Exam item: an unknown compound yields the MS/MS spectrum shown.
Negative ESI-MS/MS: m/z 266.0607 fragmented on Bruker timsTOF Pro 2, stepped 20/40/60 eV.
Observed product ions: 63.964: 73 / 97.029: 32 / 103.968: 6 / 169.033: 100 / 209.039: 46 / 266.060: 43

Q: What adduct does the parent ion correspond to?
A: [M-H]-
Q: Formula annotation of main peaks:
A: 169.033 C8H9O2S-; 63.964 O2S-
Q: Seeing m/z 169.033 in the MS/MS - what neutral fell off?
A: C3H3N3O
Q: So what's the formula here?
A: C11H13N3O3S
Q: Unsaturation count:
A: 7
Q: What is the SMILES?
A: Cc1cccc(CS(=O)(=O)Nc2noc(C)n2)c1
Q: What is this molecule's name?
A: N-(5-methyl-1,2,4-oxadiazol-3-yl)-1-(3-methylphenyl)methanesulfonamide
